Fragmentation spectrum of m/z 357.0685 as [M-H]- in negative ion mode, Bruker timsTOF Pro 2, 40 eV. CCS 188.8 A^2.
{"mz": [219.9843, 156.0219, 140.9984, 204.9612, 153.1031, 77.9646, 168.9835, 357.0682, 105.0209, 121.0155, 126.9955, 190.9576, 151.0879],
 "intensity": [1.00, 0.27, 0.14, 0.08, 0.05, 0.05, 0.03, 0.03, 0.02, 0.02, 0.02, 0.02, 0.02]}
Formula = C15H19ClN2O4S
Smiles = COc1ccc(Cl)c(S(=O)(=O)NC2CCC(=O)NC2C2CC2)c1
Name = 2-chloro-N-(2-cyclopropyl-6-oxopiperidin-3-yl)-5-methoxybenzene-1-sulfonamide
